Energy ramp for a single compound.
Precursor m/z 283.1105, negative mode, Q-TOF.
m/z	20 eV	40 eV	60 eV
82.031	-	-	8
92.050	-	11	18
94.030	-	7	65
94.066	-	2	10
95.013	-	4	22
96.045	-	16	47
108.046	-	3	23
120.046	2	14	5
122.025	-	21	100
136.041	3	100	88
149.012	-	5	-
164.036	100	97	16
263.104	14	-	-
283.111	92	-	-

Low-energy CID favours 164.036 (C8H6NO3-), whereas high-energy CID favours 122.025 (C6H4NO2-).
1. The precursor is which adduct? [M-H]-
2. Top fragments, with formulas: 263.104 C13H15N2O4-; 164.036 C8H6NO3-; 136.041 C7H6NO2-; 122.025 C6H4NO2-; 120.046 C7H6NO-; 108.046 C6H6NO-; 96.045 C5H6NO-; 95.013 C5H3O2-
3. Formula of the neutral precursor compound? C13H17FN2O4
4. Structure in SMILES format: C(O)C1CC(F)CN1C(=O)Cn1c(C)cc(O)cc1=O
